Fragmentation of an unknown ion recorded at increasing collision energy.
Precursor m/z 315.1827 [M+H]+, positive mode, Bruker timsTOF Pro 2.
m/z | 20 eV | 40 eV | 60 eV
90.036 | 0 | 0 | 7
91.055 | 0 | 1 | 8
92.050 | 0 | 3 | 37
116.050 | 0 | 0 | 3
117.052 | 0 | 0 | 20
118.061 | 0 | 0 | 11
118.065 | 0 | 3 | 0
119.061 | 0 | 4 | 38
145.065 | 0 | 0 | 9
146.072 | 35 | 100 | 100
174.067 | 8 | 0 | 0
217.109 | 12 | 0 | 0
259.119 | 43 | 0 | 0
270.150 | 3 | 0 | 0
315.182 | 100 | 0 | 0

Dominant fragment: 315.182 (C17H23N4O2+) at low energy, 146.072 (C8H8N3+) at high energy.
{"formula": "C17H22N4O2", "smiles": "Cc1cnc2c(cnn2CC(=O)N2CCOCC2CC2CC2)c1"}
